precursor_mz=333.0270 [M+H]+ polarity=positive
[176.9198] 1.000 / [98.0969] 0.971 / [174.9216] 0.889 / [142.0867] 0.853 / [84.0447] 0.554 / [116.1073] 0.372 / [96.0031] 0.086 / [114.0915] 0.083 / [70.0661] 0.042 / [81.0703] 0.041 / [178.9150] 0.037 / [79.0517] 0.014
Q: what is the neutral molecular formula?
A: C12H17BrN2O2S
Q: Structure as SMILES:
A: CC1CN(C(=O)NCc2cc(Br)cs2)CC(C)O1
Q: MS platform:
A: Bruker timsTOF Pro 2
Q: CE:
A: 40 eV
Q: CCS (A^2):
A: 170.6
